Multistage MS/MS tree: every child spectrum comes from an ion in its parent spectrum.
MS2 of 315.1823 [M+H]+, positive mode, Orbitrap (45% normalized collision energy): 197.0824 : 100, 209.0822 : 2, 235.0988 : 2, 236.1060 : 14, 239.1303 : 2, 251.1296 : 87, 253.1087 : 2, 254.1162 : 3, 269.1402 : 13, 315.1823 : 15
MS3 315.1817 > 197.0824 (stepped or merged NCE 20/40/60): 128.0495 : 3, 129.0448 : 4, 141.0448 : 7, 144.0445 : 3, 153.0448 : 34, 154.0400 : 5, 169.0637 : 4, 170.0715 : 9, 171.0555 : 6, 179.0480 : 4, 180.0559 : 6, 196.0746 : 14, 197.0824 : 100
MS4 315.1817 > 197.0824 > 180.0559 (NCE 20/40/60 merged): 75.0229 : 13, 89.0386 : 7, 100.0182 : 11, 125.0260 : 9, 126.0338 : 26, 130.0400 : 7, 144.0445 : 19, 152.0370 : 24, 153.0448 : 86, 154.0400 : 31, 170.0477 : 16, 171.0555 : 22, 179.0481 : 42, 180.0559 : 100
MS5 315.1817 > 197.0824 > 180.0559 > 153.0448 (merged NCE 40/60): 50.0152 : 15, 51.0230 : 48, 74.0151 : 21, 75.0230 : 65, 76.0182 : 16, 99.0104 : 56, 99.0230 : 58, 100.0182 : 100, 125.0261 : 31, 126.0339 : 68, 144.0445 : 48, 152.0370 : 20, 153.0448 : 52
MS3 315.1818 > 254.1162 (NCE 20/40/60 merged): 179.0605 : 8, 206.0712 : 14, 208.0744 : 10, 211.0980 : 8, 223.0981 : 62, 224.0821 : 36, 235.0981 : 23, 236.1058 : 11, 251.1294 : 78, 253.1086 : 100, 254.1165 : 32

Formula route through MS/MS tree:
C17H23N4O2+ -(C6H14O2)-> C11H9N4+ -(H3N)-> C11H6N3+ -(CHN)-> C10H5N2+
C17H23N4O2+ -(C3H9O)-> C14H14N4O+
Formula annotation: C17H22N4O2
State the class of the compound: Quinolines and derivatives / Imidazoquinolines
Structure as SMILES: CCOCc1nc2c(N)nc3ccccc3c2n1CC(C)(C)O
